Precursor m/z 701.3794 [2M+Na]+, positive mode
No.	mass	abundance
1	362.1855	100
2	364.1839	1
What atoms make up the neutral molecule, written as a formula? C20H25N3O2
Formula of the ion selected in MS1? C40H50N6NaO4+
Instrument: Bruker timsTOF Pro 2
Energy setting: 40 eV
CCS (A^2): 276.3
